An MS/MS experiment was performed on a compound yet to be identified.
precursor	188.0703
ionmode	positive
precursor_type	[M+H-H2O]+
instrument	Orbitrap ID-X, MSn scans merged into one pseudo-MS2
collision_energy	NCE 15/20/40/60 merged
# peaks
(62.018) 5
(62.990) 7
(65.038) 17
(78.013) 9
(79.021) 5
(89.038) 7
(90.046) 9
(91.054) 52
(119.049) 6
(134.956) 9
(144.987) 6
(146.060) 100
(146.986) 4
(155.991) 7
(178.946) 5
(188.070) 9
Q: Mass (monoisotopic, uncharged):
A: 205.0739
Q: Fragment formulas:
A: 146.060 C9H8NO+; 119.049 C8H7O+; 91.054 C7H7+; 90.046 C7H6+; 89.038 C7H5+
Q: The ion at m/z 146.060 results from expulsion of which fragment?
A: C2H2O
Q: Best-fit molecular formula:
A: C11H11NO3
Q: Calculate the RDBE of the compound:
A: 7
Q: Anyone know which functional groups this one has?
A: carboxylic acid, lactam, benzene ring
Q: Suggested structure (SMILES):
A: C(CN1Cc2ccccc2C1=O)C(=O)O
